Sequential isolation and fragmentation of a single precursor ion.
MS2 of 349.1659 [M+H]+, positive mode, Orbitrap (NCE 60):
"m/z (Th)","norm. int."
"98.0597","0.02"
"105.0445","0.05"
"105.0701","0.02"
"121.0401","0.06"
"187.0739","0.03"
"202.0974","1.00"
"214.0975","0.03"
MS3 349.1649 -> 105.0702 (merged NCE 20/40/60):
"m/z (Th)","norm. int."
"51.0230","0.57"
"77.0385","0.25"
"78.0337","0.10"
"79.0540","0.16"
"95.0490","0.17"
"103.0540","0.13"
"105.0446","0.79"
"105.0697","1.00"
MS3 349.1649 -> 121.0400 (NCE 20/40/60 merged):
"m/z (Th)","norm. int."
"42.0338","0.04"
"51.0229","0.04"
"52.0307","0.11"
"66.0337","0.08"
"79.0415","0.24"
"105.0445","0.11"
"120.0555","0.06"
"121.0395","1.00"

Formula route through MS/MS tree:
C20H21N4O2+ -(C14H16N2O)-> C6H5N2O+
FORMULA	C20H20N4O2
SMILES	CCc1cc(=O)n(CC(=O)Nc2ccccc2C)c(-c2ccncc2)n1
